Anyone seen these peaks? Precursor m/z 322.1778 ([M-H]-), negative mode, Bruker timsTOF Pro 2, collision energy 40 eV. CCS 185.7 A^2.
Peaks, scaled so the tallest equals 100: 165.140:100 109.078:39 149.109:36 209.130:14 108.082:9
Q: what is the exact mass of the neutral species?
323.1845
PRECURSOR_FORMULA:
C16H24N3O4-
What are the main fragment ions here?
165.140 C10H17N2-, 149.109 C9H13N2-, 109.078 C6H9N2-
The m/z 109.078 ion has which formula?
C6H9N2-
What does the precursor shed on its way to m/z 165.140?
C6H7NO4
Which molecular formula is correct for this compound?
C16H25N3O4
Degrees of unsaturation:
6
What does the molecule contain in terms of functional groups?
carboxylic acid, amide, morpholine, pyrazole
Translate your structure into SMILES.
C(C)(C)c1cc(C(=O)N2CCOCC2C(=O)O)nn1C(C)(C)C
